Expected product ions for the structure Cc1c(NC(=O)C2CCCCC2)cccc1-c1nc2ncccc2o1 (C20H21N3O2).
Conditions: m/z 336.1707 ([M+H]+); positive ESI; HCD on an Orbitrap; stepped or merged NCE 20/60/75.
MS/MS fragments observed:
{336.1702, 999} C20H22N3O2+
{196.0868, 300} C12H10N3+
{226.0977, 112} C13H12N3O+
{227.0815, 87}
{55.0540, 71} C4H7+
{215.0809, 51}
{170.0837, 44}
{83.0852, 42} C6H11+
{187.0861, 38}
{197.0946, 36} C12H11N3+
{79.0413, 30} C5H5N+
{225.0900, 29}
{181.0759, 29} C12H9N2+
{199.0865, 27}
{94.0285, 25}
{318.1605, 23} C20H20N3O+
